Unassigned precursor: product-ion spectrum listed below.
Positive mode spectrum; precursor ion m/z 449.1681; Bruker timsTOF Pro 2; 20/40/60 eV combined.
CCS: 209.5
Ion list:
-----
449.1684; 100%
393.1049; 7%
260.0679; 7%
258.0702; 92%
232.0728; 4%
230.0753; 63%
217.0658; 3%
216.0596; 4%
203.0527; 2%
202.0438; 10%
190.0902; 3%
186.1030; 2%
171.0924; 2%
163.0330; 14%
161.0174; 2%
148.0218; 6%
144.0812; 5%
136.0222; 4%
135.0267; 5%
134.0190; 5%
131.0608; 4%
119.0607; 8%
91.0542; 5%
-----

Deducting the [M+H]+ adduct from the precursor gives 449.1681 - 1.0073 = 448.1608 Da.
Formula: C21H28N4O3S2, +1.2 ppm, RDBE 10 (one of 243 candidates at 10 ppm).
Fragment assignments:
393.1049 C17H21N4O3S2+, loss of C4H8
258.0702 C13H12N3OS+, loss of C8H17NO2S
230.0753 C12H12N3S+, loss of C9H17NO3S
202.0438 C10H8N3S+, loss of C11H21NO3S
136.0222 C7H6NS+, loss of C14H23N3O3S
Cleaved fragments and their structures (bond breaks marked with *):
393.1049 *N(C(=O)CSc1nc(C2CC2)n(-c2ccccc2)n1)C1CCS(=O)(=O)C1
258.0702 *C(=O)CSc1nc(C2CC2)n(-c2ccccc2)n1
230.0753 *CSc1nc(C2CC2)n(-c2ccccc2)n1
Hence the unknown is c1ccccc1-n1nc(SCC(=O)N(C(C)CC)C2CCS(=O)(=O)C2)nc1C1CC1, corresponding to C21H28N4O3S2.
Other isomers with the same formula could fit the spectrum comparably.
